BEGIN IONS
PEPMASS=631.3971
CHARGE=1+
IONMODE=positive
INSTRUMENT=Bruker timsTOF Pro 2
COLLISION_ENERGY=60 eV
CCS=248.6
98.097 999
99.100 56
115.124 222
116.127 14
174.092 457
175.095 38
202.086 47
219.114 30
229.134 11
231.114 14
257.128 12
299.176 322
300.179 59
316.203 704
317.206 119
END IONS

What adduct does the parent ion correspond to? [2M+H]+. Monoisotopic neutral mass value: 315.1947. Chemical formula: C18H25N3O2. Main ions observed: 316.203 C18H26N3O2+; 174.092 C11H12NO+; 98.097 C6H12N+. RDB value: 8. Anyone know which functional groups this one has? amide; lactam; primary amine; benzene ring; piperidine. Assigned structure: O=C1CCCN1c1ccc(CC(=O)N2CCC(N)CC2C)cc1.
